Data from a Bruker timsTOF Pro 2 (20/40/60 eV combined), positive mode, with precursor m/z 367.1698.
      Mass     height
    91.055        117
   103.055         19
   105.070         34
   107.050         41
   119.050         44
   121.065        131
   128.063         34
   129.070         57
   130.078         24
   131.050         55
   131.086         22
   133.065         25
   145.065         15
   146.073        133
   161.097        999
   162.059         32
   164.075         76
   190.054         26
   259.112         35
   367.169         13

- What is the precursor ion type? [M+H]+
- Assign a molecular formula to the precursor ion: C18H27N2O4S+
- m/z 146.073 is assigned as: C10H10O+
- Write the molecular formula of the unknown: C18H26N2O4S
- What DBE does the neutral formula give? 7
- What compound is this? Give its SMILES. COc1ccc(C(NC(=O)N(CCS(C)(=O)=O)C2CC2)C2CC2)cc1
- Which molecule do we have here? 3-cyclopropyl-1-[cyclopropyl(4-methoxyphenyl)methyl]-3-(2-methanesulfonylethyl)urea
